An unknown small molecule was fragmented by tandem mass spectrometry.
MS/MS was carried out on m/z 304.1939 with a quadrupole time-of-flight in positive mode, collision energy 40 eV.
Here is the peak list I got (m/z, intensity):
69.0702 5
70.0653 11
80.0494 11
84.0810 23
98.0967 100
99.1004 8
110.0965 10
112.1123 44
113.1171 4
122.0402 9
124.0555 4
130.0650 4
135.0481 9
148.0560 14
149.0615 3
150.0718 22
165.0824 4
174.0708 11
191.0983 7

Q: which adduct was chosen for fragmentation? [M+H]+. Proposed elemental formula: C16H22FN5. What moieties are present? secondary amine, tertiary amine, benzene ring, piperidine, aryl fluoride. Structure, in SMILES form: CC1CC(NCc2cn(-c3ccc(F)cc3)nn2)CCN1C.
